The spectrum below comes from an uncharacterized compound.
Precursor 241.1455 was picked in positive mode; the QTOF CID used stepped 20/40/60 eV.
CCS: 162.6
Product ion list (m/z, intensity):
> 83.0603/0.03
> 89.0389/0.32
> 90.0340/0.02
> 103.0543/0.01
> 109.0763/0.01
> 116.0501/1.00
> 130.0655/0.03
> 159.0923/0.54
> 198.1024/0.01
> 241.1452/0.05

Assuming [M+H]+, subtracting the adduct gives 241.1455 - 1.0073 = 240.1382 Da for the neutral.
Mass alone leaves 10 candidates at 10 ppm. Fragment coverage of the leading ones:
C11H17FN4O -1.7 ppm, 20%
C14H16N4 +3.0 ppm, 99%
C13H21ClN2 -4.6 ppm, 2%
Note: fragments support C14H16N4 best. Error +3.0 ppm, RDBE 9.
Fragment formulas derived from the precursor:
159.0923 C10H11N2+, loss of C4H6N2
130.0655 C9H8N+, loss of C5H9N3
116.0501 C8H6N+, loss of C6H11N3
89.0389 C7H5+, loss of C7H12N4
83.0603 C4H7N2+, loss of C10H10N2
Each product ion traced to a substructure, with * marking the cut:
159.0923 *CCNCc1ccc(C#N)cc1
130.0655 *CCNCc1ccc(*)cc1
116.0501 *Cc1ccc(C#N)cc1
89.0389 *Cc1ccc(*)cc1
Solution: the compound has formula C14H16N4 and SMILES Cc1cnn(CCNCc2ccc(C#N)cc2)c1.
